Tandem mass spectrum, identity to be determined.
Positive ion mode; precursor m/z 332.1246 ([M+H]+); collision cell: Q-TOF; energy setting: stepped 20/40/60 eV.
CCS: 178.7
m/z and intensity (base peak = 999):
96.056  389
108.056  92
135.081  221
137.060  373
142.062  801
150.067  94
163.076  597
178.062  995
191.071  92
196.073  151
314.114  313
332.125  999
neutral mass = 331.1168
formula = C16H17N3O5
smiles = COc1ccc2c(c1)OCC(C(=O)Nc1ccn(CC(=O)O)n1)C2
